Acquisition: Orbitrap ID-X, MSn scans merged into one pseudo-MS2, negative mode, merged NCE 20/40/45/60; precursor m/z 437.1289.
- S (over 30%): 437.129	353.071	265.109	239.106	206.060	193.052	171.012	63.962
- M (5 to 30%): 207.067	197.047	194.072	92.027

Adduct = [M-H]-
Formula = C22H22N4O4S
Smiles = COc1ccc(S(=O)(=O)c2c(N)n(CC3CCCO3)c3nc4ccccc4nc23)cc1
